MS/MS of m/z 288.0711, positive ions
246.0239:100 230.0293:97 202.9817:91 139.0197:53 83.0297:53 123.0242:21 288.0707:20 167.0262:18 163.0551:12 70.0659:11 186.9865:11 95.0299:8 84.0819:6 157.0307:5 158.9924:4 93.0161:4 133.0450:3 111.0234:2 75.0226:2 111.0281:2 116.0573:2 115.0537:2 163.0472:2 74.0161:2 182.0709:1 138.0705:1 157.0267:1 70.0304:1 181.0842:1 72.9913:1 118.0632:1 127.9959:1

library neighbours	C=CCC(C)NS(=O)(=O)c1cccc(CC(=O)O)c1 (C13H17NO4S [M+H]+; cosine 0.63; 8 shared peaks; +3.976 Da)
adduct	[M+H]+
formula	C12H14FNO4S
name	3-[ethyl(prop-2-en-1-yl)sulfamoyl]-5-fluorobenzoic acid
smiles	C=CCN(CC)S(=O)(=O)c1cc(F)cc(C(=O)O)c1
instrument	Bruker timsTOF Pro 2
collision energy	stepped 20/40/60 eV
ccs	159.1
